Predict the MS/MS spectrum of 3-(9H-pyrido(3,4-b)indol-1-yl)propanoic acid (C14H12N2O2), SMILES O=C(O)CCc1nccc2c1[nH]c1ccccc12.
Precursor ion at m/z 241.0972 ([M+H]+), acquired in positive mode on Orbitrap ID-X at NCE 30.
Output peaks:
    moz: 181.076 intensity: 78 annotation: C12H9N2+
    moz: 195.092 intensity: 46 annotation: C13H11N2+
    moz: 223.087 intensity: 999 annotation: C14H11N2O+
    moz: 241.098 intensity: 277 annotation: C14H13N2O2+
